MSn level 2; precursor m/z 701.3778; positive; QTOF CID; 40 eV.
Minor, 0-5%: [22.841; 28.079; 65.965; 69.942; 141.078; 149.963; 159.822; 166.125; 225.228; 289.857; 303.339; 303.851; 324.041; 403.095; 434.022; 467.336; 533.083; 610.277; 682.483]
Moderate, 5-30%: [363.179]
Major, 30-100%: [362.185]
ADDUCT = [2M+Na]+
FORMULA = C20H25N3O2
PRECURSOR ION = C40H50N6NaO4+
FRAGMENTS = 362.185 C20H25N3NaO2+
SMILES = CC1(C)CN(C(=O)C2CCCOC2c2ncc[nH]2)Cc2ccccc21
